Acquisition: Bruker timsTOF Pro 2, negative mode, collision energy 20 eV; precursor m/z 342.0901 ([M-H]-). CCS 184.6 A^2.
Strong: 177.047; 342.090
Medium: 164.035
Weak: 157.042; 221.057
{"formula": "C17H14FN3O4", "precursor_ion": "C17H13FN3O4-", "fragments": "177.047 C9H6FN2O-, 164.035 C8H6NO3-", "smiles": "CC(NC(=O)c1ccoc1)C(=O)Nc1cc(-c2ccccc2F)no1", "name": "N-[3-(2-fluorophenyl)-1,2-oxazol-5-yl]-2-[(furan-3-yl)formamido]propanamide"}
